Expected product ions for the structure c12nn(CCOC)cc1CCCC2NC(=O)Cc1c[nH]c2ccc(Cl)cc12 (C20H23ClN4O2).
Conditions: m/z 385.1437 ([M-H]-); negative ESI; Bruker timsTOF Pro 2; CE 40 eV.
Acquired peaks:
**strong, over 30%** 164.027 [C9H7ClN-] 353.118 [C19H18ClN4O-] 385.145 [C20H22ClN4O2-]
**medium, 5 to 30%** 162.012 [C9H5ClN-] 163.018 207.033 [C10H8ClN2O-]
**weak, up to 5%** 150.011 [C8H5ClN-] 327.102 [C17H16ClN4O-]
CCS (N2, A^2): 187.3
